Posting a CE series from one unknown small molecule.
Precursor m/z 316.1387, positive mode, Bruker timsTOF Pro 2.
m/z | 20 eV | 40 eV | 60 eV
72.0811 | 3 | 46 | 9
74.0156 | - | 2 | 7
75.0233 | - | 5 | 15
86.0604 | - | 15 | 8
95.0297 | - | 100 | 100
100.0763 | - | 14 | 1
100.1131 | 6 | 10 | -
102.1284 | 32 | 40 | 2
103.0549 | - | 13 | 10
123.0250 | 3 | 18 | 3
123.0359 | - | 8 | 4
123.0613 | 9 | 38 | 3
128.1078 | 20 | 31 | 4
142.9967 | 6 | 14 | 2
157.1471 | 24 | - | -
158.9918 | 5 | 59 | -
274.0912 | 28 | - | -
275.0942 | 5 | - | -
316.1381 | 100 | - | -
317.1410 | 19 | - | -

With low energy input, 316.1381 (C15H23FNO3S+) is the prominent product ion; with high energy input, 95.0297 (C6H4F+) is.
ADDUCT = [M+H]+
FORMULA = C15H22FNO3S
SMILES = Fc1ccc(S(=O)(=O)C(C)C(=O)N(CCC)CCC)cc1
